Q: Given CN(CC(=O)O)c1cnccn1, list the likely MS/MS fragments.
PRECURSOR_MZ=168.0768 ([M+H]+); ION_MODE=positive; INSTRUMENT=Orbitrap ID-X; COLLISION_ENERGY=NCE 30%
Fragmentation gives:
81.0444:268 83.0601:163 95.0601:999 109.0633:266 122.0711:236 124.0868:434 168.0769:533
